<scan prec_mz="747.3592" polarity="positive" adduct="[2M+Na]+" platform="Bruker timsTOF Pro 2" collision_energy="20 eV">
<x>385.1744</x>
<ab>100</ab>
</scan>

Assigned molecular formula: C19H26N2O5
Precursor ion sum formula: C38H52N4NaO10+
